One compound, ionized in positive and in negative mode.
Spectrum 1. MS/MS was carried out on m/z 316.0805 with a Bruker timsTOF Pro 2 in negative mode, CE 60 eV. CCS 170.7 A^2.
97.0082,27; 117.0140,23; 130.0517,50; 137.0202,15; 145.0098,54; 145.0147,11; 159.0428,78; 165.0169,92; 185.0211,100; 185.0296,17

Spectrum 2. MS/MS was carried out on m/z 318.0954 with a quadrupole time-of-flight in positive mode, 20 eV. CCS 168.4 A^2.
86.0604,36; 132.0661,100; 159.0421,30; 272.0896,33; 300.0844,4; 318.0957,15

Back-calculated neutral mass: 317.0878 from 316.0805 as [M-H]-, 317.0881 from 318.0954 as [M+H]+.
{"formula": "C14H14F3NO4", "fragments": "from the [M-H]- precursor, 159.0428 C8H6F3-, 145.0098 C9H2FO-, 130.0517 C5H8NO3-, 117.0140 C8H2F-, 97.0082 C8H-", "smiles": "O=C(O)C1COCCN1C(=O)Cc1cccc(C(F)(F)F)c1", "name": "4-{2-[3-(trifluoromethyl)phenyl]acetyl}morpholine-3-carboxylic acid"}
